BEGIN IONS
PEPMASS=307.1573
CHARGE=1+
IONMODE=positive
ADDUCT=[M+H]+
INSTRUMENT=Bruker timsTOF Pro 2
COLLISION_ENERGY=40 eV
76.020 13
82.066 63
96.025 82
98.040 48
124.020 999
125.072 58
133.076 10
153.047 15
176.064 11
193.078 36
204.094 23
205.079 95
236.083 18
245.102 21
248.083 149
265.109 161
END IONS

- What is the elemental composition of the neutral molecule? C15H19FN4O2
- Compute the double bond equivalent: 8
- Annotated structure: C12CCN(C(=O)c3ccncc3F)CC1NC(=O)N2C(C)C
